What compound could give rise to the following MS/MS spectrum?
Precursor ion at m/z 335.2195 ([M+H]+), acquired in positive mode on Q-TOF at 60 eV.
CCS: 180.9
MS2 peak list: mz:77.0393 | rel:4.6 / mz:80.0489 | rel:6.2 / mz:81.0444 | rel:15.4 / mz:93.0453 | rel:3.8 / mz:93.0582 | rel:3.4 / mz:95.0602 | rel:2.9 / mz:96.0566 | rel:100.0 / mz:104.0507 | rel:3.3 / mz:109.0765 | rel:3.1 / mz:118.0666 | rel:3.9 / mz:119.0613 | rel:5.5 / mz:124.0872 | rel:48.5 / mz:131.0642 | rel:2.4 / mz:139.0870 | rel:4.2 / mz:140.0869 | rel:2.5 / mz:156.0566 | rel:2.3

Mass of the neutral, [M+H]+ basis: 335.2195 - 1.0073 = 334.2122 Da
For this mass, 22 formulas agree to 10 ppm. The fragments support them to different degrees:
C16H26N6O2 +1.5 ppm, 97%
C13H30N6O2S -8.6 ppm, 90%
C14H25F3N6 +8.8 ppm, 92%
C11H24F2N10 -9.3 ppm, 92%
best_formula=C16H26N6O2 ppm_error=+1.5 rdbe=7
MS2 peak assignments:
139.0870 C7H11N2O+, loss of C9H16N4O
124.0872 C6H10N3+, loss of C10H17N3O2
119.0613 C7H7N2+, loss of C9H20N4O2
96.0566 C4H6N3+, loss of C12H21N3O2
93.0453 C5H5N2+, loss of C11H22N4O2
81.0444 C4H5N2+, loss of C12H22N4O2
80.0489 C5H6N+, loss of C11H21N5O2
Annotated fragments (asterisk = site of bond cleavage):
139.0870 *C(*)c1cnn(CCOC)c1
124.0872 *Cc1nn(CC)nc1C
93.0453 *CCn1cc(*)cn1
81.0444 *Cn1cc(*)cn1
Assigned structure CCn1nc(C)c(CNC2CCOC2c2cnn(CCOC)c2)n1; molecular formula C16H26N6O2.
